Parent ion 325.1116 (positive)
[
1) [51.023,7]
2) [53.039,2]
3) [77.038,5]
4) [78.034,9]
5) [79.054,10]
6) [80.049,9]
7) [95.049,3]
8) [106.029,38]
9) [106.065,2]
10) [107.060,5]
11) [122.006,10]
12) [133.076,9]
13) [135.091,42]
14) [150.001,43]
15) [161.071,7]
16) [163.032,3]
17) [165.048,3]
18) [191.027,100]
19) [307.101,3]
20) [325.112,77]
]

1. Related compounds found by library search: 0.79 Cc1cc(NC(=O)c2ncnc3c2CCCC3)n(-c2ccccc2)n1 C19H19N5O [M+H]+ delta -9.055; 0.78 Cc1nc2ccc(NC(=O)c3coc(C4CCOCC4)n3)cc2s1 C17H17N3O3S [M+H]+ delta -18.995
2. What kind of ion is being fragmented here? [M+H]+
3. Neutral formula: C17H16N4OS
4. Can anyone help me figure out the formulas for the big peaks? 191.027 C9H7N2OS+; 135.091 C8H11N2+; 133.076 C8H9N2+
5. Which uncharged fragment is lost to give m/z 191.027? C8H10N2
6. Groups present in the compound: amide; benzene ring; thiazole; pyrimidine
7. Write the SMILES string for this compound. Cc1nc2cc(NC(=O)c3ncnc4c3CCCC4)ccc2s1
8. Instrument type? Orbitrap ID-X, MSn scans merged into one pseudo-MS2
9. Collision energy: NCE 20/40/45/60 merged
